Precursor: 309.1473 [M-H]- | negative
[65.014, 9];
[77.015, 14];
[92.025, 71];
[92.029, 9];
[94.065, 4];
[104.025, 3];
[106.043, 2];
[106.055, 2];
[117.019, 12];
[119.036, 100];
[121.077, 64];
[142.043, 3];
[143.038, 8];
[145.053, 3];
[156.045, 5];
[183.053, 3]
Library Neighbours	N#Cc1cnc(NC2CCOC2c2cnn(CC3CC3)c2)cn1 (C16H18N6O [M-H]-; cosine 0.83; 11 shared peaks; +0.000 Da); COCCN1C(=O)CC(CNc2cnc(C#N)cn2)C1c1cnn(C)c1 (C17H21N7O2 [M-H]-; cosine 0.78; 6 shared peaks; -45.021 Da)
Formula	C16H18N6O
Fragments	143.038 C7H3N4-, 121.077 C7H9N2-, 119.036 C5H3N4-, 117.019 C5HN4-, 92.025 C4H2N3-, 77.015 C4HN2-, 65.014 C3HN2-
Groups	nitrile; pyrazole
Smiles	N#Cc1cncc(NC2CCOC2c2cnn(CC3CC3)c2)n1
Instrument	Bruker timsTOF Pro 2
Collision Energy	60 eV
Ccs	174.1
